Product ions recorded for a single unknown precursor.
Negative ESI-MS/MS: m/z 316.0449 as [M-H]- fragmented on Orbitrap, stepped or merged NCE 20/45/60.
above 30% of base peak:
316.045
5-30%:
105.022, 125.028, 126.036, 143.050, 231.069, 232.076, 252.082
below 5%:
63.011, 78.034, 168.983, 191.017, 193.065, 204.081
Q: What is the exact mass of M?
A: 317.0522
Q: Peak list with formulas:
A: 126.036 C6H5FNO-; 105.022 C6H3NO-
Q: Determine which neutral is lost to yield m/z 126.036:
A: C10H6O2S
Q: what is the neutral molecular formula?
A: C16H12FNO3S
Q: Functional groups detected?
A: phenol; aniline nitrogen; sulfonamide; benzene ring; aryl fluoride
Q: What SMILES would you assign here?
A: O=S(=O)(Nc1cccc(O)c1F)c1cccc2ccccc12
